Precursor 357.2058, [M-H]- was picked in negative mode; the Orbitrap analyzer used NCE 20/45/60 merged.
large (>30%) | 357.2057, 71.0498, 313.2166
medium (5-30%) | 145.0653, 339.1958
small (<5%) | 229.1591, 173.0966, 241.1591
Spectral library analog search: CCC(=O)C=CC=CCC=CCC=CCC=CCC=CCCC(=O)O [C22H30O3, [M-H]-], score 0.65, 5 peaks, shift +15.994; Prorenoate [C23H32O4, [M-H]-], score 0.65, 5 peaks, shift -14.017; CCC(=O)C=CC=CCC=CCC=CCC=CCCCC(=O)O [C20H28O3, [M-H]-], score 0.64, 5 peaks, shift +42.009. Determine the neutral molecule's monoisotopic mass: 358.2144. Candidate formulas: C17H31ClN4O2 (-1.3 ppm), C22H30O4 (-3.7 ppm), C14H32ClFN4O3 (-4.5 ppm); 17 CHNOPSFCl formulas within 5 ppm. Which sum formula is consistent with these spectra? C22H30O4. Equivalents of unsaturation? 8. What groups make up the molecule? carboxylic acid, ketone, alcohol, steroid-type tetracycle. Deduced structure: OC(=O)CCC1(O)CCC2C3C=CC4=CC(=O)CCC4(C)C3CCC21C. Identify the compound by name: Canrenoic acid.
